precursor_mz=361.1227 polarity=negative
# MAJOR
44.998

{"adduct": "[M+HCOO]-", "neutral_mass": "316.1245", "formula": "C17H20N2O2S", "smiles": "CC(Cc1ccc2c(c1)CCO2)NC(=O)NCc1cccs1", "instrument": "Orbitrap ID-X", "collision_energy": "NCE 20"}
